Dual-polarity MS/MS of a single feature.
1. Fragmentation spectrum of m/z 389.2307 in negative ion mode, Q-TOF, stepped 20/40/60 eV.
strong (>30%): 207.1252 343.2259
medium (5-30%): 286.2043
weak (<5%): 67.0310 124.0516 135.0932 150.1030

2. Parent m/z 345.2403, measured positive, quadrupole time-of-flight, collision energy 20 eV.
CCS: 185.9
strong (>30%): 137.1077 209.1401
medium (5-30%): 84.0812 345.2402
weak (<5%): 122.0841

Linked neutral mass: 344.2325 from 389.2307 as [M+HCOO]-; 344.2330 from 345.2403 as [M+H]+
Question: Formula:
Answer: C18H28N6O
Question: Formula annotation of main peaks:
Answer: from the [M+HCOO]- precursor, 343.2259 C18H27N6O-; 286.2043 C16H24N5-; 207.1252 C10H15N4O-; 135.0932 C8H11N2-; 67.0310 C3H3N2-
Question: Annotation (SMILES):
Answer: c1cn(C2CCCN(Cc3c[nH]nc3C(C)(C)C)C2)nc1C(=O)NC
Question: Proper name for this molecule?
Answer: 1-{1-[(3-tert-butyl-1H-pyrazol-4-yl)methyl]piperidin-3-yl}-N-methyl-1H-pyrazole-3-carboxamide
